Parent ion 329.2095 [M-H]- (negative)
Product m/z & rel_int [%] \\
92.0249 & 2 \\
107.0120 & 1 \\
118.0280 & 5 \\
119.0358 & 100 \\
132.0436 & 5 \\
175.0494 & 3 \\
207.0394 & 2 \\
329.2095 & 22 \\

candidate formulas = C17H26N6O (-0.1 ppm), C17H34N2S2 (+1.3 ppm), C12H26F4N6 (+3.8 ppm); 9 CHNOPSFCl formulas within 5 ppm
formula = C17H26N6O
precursor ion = C17H25N6O-
smiles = CC1CC(C)CN(C(C)(C)CNC(=O)c2ncnc3nc[nH]c23)C1
instrument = Orbitrap ID-X
collision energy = 45% (normalized)
